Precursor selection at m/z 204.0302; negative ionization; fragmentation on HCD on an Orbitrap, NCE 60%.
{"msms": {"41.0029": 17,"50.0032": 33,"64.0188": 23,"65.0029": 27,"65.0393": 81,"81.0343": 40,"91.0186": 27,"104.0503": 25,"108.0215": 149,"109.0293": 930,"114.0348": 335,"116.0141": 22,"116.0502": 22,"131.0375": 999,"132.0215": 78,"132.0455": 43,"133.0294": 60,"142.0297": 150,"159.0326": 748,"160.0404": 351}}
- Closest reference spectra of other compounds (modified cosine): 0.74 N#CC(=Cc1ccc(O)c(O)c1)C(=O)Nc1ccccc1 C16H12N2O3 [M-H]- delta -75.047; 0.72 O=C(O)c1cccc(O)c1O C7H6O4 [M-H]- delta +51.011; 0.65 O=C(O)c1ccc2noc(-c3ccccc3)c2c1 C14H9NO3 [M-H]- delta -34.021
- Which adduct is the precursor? [M-H]-
- So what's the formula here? C10H7NO4
- Annotate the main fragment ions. 159.0326 C9H5NO2-, 131.0375 C8H5NO-, 109.0293 C6H5O2-
- RDBE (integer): 8
- Any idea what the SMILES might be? N#CC(=Cc1ccc(O)c(O)c1)C(=O)O
- What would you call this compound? AG 30
